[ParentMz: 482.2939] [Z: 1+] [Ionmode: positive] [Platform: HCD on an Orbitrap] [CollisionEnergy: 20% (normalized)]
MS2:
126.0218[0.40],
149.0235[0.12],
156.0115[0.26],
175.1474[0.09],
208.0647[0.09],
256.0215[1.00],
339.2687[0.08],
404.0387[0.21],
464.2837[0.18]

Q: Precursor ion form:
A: [M+H-H2O]+
Q: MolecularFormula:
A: C26H45NO6S
Q: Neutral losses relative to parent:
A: H2O (water) to 464.2837
Q: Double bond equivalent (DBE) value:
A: 5
Q: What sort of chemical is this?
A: Bile acids, alcohols and derivatives
Q: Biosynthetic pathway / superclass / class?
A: Terpenoids > Steroids > Cholane steroids
Q: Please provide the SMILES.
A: CC(CCC(=O)NCCS(=O)(=O)O)C1CCC2C3CCC4CC(O)CCC4(C)C3CC(O)C12C
Q: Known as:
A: Taurodeoxycholic acid
